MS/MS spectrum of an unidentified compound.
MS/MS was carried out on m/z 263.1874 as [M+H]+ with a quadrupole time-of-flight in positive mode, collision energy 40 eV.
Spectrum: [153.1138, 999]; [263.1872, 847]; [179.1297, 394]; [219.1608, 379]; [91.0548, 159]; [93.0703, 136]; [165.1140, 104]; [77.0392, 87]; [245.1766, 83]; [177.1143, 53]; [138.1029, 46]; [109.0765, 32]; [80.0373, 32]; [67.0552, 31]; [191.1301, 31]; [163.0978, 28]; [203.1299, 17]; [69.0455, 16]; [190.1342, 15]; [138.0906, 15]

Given [M+H]+, one obtains M = 263.1874 - 1.0073 = 262.1801 Da.
10 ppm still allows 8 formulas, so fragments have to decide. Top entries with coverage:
C14H22N4O +2.9 ppm, 100%
C12H27N2O2P -3.4 ppm, 82%
C13H27ClN2O -4.1 ppm, 40%
C13H26O5 +8.0 ppm, 41%
C7H19FN10 +8.8 ppm, 88%
m/z 245.1766 -> C14H21N4+ (from C14H22N4O); no match within C7H19FN10.
Formula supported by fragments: C14H22N4O, +2.9 ppm, RDBE 6.
Assign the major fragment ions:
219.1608 C12H19N4+, loss of C2H4O
179.1297 C9H15N4+, loss of C5H8O
165.1140 C8H13N4+, loss of C6H10O
153.1138 C7H13N4+, loss of C7H10O
93.0703 C7H9+, loss of C7H14N4O
91.0548 C7H7+, loss of C7H16N4O
77.0392 C6H5+, loss of C8H18N4O
Matched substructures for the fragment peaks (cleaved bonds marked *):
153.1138 *N(*)c1nnc(CC)c(CC)n1
Our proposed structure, CCc1nnc(N2C3CCC2CC(O)C3)nc1CC, matches the formula C14H22N4O.
